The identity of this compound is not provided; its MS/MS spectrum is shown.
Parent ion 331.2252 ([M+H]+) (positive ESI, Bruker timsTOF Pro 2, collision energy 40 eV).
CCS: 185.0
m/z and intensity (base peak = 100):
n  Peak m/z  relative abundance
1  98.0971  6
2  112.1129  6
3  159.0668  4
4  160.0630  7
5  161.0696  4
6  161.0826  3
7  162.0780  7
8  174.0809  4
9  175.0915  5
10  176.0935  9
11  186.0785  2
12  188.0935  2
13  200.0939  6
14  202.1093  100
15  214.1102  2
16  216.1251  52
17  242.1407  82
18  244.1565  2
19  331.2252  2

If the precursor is [M+H]+, then M = 331.2252 - 1.0073 = 330.2179 Da.
formula_candidates=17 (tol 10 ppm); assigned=C17H26N6O; error=+3.4 ppm; rdbe=8
Explained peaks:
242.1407 C13H16N5+, loss of C4H11NO
216.1251 C11H14N5+, loss of C6H13NO
202.1093 C10H12N5+, loss of C7H15NO
176.0935 C8H10N5+, loss of C9H17NO
160.0630 C7H6N5+, loss of C10H21NO
Fragment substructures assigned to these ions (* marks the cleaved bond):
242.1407 *CCN(CC(*)C)c1ncnc2c1ncn2C1CC1
176.0935 *N(*)c1ncnc2c1ncn2C1CC1
Note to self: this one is CC1CN(c2ncnc3c2ncn3C2CC2)CCN1CC(C)(C)O, C17H26N6O.
